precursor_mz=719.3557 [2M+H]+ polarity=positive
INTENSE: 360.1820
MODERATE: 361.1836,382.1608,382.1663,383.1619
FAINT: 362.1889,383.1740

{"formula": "C20H25NO5", "fragments": "360.1820 C20H26NO5+", "instrument": "Bruker timsTOF Pro 2", "collision_energy": "20 eV", "ccs": "260.3"}
